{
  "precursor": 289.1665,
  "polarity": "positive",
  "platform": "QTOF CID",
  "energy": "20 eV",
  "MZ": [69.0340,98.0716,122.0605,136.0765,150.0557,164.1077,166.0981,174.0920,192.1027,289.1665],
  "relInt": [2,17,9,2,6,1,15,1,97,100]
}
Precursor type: [M+H]+. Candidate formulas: C7H22ClFN8O (+1.1 ppm), C15H20N4O2 (+2.1 ppm), C13H25N2O3P (-3.7 ppm), C14H24O6 (+6.7 ppm), C12H24N4O2S (-9.6 ppm); 15 CHNOPSFCl formulas within 10 ppm. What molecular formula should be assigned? C15H20N4O2. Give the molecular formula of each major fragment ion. 192.1027 C11H14NO2+; 166.0981 C8H12N3O+; 150.0557 C8H8NO2+; 122.0605 C7H8NO+; 98.0716 C4H8N3+. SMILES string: COc1ccc(NC(=O)C(C)Cn2nc(C)nc2C)cc1.
